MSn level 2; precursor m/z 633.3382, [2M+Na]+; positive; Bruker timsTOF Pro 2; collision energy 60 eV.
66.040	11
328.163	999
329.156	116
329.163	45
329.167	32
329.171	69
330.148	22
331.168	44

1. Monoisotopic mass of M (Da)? 305.1739
2. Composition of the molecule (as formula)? C16H23N3O3
3. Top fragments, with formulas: 328.163 C16H23N3NaO3+
